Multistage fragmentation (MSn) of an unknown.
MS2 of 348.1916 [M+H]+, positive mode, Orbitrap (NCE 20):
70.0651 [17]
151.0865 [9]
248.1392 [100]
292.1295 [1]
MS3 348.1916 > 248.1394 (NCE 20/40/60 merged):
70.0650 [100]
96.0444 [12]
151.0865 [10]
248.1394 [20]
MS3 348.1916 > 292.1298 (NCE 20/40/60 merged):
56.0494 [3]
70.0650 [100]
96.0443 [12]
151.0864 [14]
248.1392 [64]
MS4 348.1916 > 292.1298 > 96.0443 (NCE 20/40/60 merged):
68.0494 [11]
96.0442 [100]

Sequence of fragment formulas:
C18H26N3O4+ -(C5H8O2)-> C13H18N3O2+
C18H26N3O4+ -(C4H8)-> C14H18N3O4+ -(C9H12N2O3)-> C5H6NO+
1. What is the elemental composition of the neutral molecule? C18H25N3O4
2. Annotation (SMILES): CC(C)(C)OC(=O)N1CCCC1C(=O)N1CC(Oc2cccnc2)C1
